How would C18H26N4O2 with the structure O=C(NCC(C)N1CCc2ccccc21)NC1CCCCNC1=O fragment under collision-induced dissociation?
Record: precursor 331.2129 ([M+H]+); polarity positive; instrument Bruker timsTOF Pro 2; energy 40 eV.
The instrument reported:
Minor, below 5%:
195.114 [C10H15N2O2+] 145.089 [C10H11N+] 136.076 [C8H10NO+] 101.071 [C4H9N2O+] 186.090 [C12H12NO+] 101.107 [C5H13N2+] 111.092 [C6H11N2+]
Moderate, 5-30%:
212.140 [C10H18N3O2+] 155.083 [C7H11N2O2+] 118.066 [C8H8N+] 185.108 [C12H13N2+] 127.088 [C6H11N2O+]
Major, above 30% of base peak:
203.118 [C12H15N2O+] 119.073 [C8H9N+] 84.081 [C5H10N+] 120.081 [C8H10N+] 160.113 [C11H14N+] 129.102 [C6H13N2O+]
